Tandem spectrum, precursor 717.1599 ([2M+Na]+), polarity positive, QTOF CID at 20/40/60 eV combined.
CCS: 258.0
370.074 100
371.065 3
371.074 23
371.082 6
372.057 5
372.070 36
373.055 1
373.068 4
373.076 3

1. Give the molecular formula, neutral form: C17H15ClFN3O2
